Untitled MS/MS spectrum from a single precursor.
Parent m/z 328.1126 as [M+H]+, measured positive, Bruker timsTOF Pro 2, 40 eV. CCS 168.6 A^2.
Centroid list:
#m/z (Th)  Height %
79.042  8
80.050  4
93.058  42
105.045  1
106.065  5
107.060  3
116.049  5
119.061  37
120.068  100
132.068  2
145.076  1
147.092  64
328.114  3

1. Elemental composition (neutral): C17H17N3O2S
2. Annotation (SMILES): N#Cc1cccc(CS(=O)(=O)N2CCCC2c2ccncc2)c1
